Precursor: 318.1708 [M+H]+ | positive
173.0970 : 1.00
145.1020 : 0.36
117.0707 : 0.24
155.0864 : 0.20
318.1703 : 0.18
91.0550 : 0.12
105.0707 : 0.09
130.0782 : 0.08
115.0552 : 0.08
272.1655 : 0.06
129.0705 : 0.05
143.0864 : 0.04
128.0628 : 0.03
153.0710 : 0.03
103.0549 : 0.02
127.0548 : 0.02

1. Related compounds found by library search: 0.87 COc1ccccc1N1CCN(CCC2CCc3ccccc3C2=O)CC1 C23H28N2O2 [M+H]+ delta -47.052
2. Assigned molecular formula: C18H23NO4
3. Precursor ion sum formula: C18H24NO4+
4. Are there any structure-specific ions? 91.0550 = benzyl/tropylium
5. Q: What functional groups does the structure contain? carboxylic acid; amide; benzene ring; morpholine
6. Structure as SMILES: CC1(C(=O)O)CN(C(=O)c2cccc3c2CCCCC3)CCO1
7. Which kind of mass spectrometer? Bruker timsTOF Pro 2
8. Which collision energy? stepped 20/40/60 eV
9. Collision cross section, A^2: 172.3
